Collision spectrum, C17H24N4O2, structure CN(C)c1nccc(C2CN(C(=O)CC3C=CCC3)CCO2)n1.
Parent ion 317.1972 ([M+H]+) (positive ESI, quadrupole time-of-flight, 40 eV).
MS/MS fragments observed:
67.054  36 <C5H7+>
72.044  8 <C3H6NO+>
86.060  42 <C4H8NO+>
97.076  6
124.087  20 <C6H10N3+>
136.087  15 <C7H10N3+>
138.103  76 <C7H12N3+>
139.087  10
152.107  23 <C9H14NO+>
154.098  20 <C7H12N3O+>
166.098  100 <C8H12N3O+>
209.140  59 <C10H17N4O+>
Collision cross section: 178.8
